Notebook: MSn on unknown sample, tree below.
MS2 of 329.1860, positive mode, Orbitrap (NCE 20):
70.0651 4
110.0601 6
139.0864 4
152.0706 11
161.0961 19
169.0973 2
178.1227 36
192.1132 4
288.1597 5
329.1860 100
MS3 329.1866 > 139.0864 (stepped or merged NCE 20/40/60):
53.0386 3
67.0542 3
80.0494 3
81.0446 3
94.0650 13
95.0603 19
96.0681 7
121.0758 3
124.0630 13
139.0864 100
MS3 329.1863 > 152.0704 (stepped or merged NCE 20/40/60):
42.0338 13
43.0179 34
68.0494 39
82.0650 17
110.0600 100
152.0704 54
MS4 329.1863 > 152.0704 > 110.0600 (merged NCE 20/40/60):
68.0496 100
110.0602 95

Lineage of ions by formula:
C19H25N2O3+ -(C12H14O2)-> C7H11N2O+
C19H25N2O3+ -(C11H15NO)-> C8H10NO2+ -(C2H2O)-> C6H8NO+
{"adduct": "[M+H]+", "formula": "C19H24N2O3", "smiles": "COc1ccc(C2CCN(C(=O)CCc3c(C)noc3C)C2)cc1"}
